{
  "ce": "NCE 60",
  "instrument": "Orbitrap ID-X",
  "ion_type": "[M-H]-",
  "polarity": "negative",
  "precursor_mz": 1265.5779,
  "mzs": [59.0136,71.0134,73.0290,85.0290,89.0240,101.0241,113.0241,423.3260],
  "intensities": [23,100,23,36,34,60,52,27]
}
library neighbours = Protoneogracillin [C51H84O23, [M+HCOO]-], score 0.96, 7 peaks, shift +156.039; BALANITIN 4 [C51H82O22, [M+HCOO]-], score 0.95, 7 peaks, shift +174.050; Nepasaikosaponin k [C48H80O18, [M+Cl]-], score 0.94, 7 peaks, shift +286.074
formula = C59H94O29
smiles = CC1(C)CCC2(C(=O)OC3OC(COC4OC(CO)C(O)C(O)C4OC4OC(CO)C(O)C(O)C4O)C(O)C(OC4OC(CO)C(O)C(O)C4O)C3O)CCC3(C)C(=CCC4C5(C)CCC(OC6OCC(O)C(O)C6O)C(C)(C(=O)O)C5CCC43C)C2C1
main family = Caryophyllaceae
